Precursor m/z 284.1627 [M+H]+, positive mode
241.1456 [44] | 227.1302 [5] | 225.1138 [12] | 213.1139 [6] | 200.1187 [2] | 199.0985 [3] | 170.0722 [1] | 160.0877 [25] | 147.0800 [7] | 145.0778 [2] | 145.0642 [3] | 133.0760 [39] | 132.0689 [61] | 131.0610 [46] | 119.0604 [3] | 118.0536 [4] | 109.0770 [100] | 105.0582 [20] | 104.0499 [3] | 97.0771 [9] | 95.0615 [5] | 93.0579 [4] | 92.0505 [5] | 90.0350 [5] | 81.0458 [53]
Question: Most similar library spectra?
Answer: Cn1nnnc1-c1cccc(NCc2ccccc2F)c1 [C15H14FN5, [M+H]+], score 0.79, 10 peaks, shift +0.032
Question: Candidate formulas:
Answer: C12H26ClNO4 (+1.4 ppm), C11H26NO5P (+2.0 ppm), C14H17N7 (+3.1 ppm), C10H23ClFN5O (-7.4 ppm); 20 CHNOPSFCl formulas within 10 ppm
Question: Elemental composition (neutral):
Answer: C14H17N7
Question: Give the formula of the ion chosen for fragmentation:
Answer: C14H18N7+
Question: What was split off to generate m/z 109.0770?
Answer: C8H9N5
Question: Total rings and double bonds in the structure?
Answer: 10
Question: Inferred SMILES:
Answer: CCn1cc(CNc2cccc(-c3nnnn3C)c2)cn1
Question: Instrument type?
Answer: Bruker timsTOF Pro 2
Question: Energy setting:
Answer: 40 eV
Question: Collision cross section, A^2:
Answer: 165.1
